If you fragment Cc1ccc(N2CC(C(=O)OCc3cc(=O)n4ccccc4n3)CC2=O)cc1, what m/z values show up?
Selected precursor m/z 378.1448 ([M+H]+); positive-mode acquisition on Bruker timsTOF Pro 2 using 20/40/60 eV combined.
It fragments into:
- Dominant: 378.1459 [C21H20N3O4+], 177.0663 [C9H9N2O2+], 159.0558 [C9H7N2O+]
- Intermediate: 174.0918 [C11H12NO+], 131.0610 [C8H7N2+], 120.0812 [C8H10N+]
